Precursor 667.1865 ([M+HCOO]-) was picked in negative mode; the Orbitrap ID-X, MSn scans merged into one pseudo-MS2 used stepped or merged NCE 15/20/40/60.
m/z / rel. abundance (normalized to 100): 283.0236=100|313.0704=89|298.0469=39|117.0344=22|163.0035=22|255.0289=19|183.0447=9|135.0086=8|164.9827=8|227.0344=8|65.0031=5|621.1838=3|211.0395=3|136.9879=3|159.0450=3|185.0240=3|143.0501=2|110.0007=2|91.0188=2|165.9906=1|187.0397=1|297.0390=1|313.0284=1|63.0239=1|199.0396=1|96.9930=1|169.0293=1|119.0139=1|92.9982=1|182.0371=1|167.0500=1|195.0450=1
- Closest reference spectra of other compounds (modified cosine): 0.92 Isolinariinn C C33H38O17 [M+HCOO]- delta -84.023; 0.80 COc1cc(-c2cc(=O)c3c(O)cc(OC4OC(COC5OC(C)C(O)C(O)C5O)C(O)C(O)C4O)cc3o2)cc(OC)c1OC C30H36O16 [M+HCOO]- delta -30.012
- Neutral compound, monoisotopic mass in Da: 622.1898
- Which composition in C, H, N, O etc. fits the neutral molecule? C29H34O15
- Assign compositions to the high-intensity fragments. 621.1838 C29H33O15-; 313.0704 C17H13O6-; 298.0469 C16H10O6-; 65.0031 C4HO-
- What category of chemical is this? Phenylpropanoids and polyketides > Flavonoids > Flavonoid glycosides
- Biosynthesis-based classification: Shikimates and Phenylpropanoids; Flavonoids
- Please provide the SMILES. COc1ccc(-c2cc(=O)c3c(O)c(OC)c(OC4OC(COC5OC(C)C(O)C(O)C5O)C(O)C(O)C4O)cc3o2)cc1
- Common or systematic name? Pectolinarin
